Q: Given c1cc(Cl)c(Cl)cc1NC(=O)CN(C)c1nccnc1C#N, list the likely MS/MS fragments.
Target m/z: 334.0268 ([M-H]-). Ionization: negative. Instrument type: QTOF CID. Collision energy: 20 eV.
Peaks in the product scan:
307.0161:100[C13H9Cl2N4O-] 334.0276:55[C14H10Cl2N5O-] 291.9918:23[C12H6Cl2N4O-] 279.0204:19[C12H9Cl2N4-] 133.0530:16 159.9730:13[C6H4Cl2N-] 132.0440:6[C8H6NO-]
Ion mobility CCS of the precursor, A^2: 175.8
